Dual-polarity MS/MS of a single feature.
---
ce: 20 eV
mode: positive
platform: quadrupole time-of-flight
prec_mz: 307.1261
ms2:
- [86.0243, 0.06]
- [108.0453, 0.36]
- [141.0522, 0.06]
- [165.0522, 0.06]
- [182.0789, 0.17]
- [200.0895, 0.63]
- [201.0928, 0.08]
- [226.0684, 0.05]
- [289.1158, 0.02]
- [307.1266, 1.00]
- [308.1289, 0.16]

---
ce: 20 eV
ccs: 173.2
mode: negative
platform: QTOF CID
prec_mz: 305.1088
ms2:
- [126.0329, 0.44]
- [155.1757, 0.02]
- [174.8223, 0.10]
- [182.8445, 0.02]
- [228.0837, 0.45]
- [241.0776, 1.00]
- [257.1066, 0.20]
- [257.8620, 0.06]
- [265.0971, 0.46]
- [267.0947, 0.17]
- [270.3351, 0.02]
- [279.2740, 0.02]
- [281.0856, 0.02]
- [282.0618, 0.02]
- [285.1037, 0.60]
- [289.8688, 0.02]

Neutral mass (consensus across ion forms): 306.1188 from 307.1261 as [M+H]+, 306.1161 from 305.1088 as [M-H]-
{"formula": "C16H16F2N2O2", "fragments": "from the [M-H]- precursor, 285.1037 C16H14FN2O2-; 265.0971 C16H13N2O2-; 257.1066 C15H14FN2O-; 241.0776 C14H10FN2O-; 228.0837 C11H12F2NO2-", "smiles": "Cc1cc[nH]c1C(=O)N1CC(O)CC1c1cc(F)ccc1F"}
